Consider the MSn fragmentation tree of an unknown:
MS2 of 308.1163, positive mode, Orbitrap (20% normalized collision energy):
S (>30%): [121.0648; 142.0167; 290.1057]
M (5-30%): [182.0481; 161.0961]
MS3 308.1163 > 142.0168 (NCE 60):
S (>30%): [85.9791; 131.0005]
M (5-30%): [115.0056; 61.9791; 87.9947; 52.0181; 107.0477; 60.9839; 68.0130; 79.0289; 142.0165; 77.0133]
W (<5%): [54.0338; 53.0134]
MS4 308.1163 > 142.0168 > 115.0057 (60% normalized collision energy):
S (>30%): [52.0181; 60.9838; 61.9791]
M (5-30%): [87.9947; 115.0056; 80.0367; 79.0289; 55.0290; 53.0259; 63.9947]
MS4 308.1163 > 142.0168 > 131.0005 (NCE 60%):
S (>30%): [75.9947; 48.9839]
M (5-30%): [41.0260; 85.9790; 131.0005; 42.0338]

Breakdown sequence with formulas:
C15H19ClN3O2+ -(C10H14O2)-> C5H5ClN3+ -(CHN)-> C4H4ClN2+
1. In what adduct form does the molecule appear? [M+H]+
2. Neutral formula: C15H18ClN3O2
3. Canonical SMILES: c1(Cl)cnc(NCC(C)(O)Cc2ccc(OC)cc2)nc1
